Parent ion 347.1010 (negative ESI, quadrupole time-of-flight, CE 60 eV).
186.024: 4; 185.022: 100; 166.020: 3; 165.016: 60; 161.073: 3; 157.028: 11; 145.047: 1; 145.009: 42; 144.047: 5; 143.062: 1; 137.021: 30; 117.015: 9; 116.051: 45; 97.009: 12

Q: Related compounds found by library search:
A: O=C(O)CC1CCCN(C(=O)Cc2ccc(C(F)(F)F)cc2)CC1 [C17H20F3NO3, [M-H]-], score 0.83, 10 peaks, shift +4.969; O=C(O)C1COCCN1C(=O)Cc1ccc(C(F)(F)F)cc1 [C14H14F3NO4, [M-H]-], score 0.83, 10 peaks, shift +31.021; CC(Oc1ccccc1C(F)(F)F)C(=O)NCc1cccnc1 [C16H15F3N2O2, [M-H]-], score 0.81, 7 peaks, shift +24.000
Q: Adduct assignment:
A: [M-H]-
Q: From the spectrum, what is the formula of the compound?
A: C18H15F3N2O2
Q: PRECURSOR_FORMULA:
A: C18H14F3N2O2-
Q: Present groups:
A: amide; benzene ring; trifluoromethyl
Q: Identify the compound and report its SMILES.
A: NC(=O)C1Cc2ccccc2N1C(=O)Cc1ccc(C(F)(F)F)cc1
